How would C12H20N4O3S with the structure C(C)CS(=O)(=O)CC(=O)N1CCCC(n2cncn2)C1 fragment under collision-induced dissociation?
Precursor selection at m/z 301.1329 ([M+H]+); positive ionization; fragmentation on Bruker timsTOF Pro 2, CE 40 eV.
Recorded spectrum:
**over 30%** 84.0809
**5 to 30%** 125.0843; 83.0731; 67.0542; 178.0542
**up to 5%** 82.0655; 68.0498
CCS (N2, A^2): 162.1
